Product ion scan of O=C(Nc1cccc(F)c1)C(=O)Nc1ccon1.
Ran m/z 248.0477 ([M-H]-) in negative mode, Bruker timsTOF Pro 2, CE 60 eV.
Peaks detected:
MZ 110.041 INT 1000; MZ 90.035 INT 464; MZ 135.035 INT 133; MZ 95.031 INT 78; MZ 83.024 INT 64
CCS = 151.3
